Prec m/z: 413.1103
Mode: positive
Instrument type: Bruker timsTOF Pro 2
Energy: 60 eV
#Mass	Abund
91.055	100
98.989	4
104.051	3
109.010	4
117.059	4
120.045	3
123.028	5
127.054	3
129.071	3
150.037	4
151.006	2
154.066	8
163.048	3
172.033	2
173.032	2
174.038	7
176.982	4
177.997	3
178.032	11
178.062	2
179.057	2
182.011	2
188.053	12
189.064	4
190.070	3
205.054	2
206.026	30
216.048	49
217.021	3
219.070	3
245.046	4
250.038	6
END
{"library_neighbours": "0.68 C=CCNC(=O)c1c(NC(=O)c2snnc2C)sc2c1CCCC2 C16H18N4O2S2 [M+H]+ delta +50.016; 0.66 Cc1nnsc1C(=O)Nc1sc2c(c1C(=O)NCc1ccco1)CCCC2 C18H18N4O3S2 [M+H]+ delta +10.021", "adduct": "[M+H]+", "formula": "C20H20N4O2S2", "fragments": "216.048 C12H10NOS+, 206.026 C10H8NO2S+, 188.053 C11H10NS+, 178.032 C9H8NOS+, 174.038 C10H8NS+, 150.037 C8H8NS+, 91.055 C7H7+", "diagnostic_ions": "91.055 = benzyl/tropylium", "smiles": "Cc1nnsc1C(=O)Nc1sc2c(c1C(=O)NCc1ccccc1)CCCC2", "name": "N-[3-(benzylcarbamoyl)-4,5,6,7-tetrahydro-1-benzothiophen-2-yl]-4-methyl-1,2,3-thiadiazole-5-carboxamide"}
